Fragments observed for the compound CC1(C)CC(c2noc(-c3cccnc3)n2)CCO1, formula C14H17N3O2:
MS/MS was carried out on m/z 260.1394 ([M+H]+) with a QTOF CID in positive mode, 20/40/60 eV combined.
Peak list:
78.0350(10) "C5H4N+"
79.0428(12) "C5H5N+"
103.0303(6) "C6H3N2+"
105.0458(13) "C6H5N2+"
123.0563(3) "C6H7N2O+"
131.0250(5) "C7H3N2O+"
148.0517(100) "C7H6N3O+"
243.1142(3) "C14H15N2O2+"
260.1397(29) "C14H18N3O2+"
